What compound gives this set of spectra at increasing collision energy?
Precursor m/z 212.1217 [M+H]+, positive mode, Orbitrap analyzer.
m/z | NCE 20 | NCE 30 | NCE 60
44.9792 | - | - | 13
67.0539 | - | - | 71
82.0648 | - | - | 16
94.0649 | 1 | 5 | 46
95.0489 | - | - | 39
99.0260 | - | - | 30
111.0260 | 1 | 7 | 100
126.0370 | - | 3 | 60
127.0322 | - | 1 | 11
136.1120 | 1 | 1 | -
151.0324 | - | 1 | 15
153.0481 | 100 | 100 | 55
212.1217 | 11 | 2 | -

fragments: 153.0481 C7H9N2S+; 151.0324 C7H7N2S+; 127.0322 C5H7N2S+; 126.0370 C6H8NS+; 82.0648 C5H8N+; 67.0539 C5H7+
formula: C10H17N3S
class: Amines
smiles: CCCNC1CCc2nc(N)sc2C1
